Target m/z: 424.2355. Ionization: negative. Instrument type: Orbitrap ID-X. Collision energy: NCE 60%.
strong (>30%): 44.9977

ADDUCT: [M+HCOO]-
FORMULA: C22H29N5O
SMILES: O=C(CC1CCc2ccccc2C1)N1CCC(c2nnc3n2CCNC3)CC1
